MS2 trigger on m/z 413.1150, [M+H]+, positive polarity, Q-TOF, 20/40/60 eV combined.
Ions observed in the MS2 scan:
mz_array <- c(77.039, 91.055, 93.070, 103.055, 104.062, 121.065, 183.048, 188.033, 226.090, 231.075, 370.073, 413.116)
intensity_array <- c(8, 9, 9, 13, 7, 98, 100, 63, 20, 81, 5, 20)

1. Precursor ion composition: C19H20F3N2O3S+
2. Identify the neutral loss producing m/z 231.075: C9H10O2S
3. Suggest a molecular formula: C19H19F3N2O3S
4. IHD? 10
5. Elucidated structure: o1c(CN(C)C(C)c2ccc(S(C)(=O)=O)cc2)nc2cc(C(F)(F)F)ccc12
